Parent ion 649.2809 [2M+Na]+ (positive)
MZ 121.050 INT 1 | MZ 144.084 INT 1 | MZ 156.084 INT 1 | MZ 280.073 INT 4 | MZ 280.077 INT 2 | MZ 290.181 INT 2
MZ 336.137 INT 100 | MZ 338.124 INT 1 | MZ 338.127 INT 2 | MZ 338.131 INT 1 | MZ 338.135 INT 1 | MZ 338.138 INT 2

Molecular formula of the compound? C14H23N3O3S. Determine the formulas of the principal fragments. 280.073 C10H15N3NaO3S+. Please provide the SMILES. CCN(CC(=O)NC(C)(C)C)C(=O)c1csc(COC)n1. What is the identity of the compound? N-tert-butyl-2-{N-ethyl-1-[2-(methoxymethyl)-1,3-thiazol-4-yl]formamido}acetamide. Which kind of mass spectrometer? Bruker timsTOF Pro 2. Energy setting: 60 eV. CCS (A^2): 249.8.
